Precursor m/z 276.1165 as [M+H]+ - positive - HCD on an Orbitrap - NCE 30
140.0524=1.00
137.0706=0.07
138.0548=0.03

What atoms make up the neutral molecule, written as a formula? C14H17N3OS
Structure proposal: Cc1cccc(C(=O)NC(C)(C)c2nc(C)cs2)n1
